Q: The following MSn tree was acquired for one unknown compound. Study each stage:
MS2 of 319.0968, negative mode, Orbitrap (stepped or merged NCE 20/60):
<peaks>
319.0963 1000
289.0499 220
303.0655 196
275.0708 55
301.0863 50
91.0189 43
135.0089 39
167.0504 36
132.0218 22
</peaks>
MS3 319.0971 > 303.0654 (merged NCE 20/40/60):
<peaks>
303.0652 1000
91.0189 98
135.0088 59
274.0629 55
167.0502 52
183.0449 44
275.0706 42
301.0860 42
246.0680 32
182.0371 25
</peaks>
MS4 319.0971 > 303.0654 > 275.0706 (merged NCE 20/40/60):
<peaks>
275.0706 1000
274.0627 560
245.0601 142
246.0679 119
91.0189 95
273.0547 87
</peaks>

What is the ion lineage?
C20H15O4- -(CH4)-> C19H11O4- -(CO)-> C18H11O3-
{"adduct": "[M-H]-", "formula": "C20H16O4", "np_class": "Shikimates and Phenylpropanoids > Isoflavonoids > Isoflavones", "name": "Corylin", "smiles": "Oc1ccc2c(=O)c(-c3ccc4c(c3)C=CC(C)(C)O4)coc2c1"}
